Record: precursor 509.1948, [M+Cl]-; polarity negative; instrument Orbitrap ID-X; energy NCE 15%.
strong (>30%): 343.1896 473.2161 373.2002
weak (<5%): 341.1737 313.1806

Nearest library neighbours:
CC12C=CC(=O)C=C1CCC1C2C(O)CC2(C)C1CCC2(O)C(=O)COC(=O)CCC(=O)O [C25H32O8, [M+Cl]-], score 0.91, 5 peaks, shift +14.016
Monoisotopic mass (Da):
474.2254
Formulas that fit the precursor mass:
C26H34O8 (+0.1 ppm), C19H35Cl2F3N6 (+0.3 ppm), C20H27FN10O3 (+0.5 ppm), C16H32F6N4O5 (-4.8 ppm); 97 CHNOPSFCl formulas within 5 ppm
Elemental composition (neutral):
C26H34O8
Fragment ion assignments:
473.2161 C26H33O8-
What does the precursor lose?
ClH (hydrogen chloride) to 473.2161
Molecular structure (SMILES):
O=C1C=CC2(C)C(=C1)C(C)CC1C2C(O)CC2(C)C1CCC2(O)C(=O)COC(=O)CCC(=O)O
Name:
Methylprednisolone hemisuccinate
